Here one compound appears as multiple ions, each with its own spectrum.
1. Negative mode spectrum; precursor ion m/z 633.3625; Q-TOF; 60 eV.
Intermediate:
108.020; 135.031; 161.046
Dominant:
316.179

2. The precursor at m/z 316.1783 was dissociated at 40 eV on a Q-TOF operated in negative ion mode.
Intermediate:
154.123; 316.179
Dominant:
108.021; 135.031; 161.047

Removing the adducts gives 317.1849 from 633.3625 as [2M-H]-, 317.1856 from 316.1783 as [M-H]-.
{"formula": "C16H23N5O2", "fragments": "from the [M-H]- precursor, 161.047 C7H5N4O-, 154.123 C9H16NO-, 135.031 C5H3N4O-", "smiles": "C1CCCC1CC(C)C(=O)NC(C)c1nnc2c(=O)[nH]ccn12"}
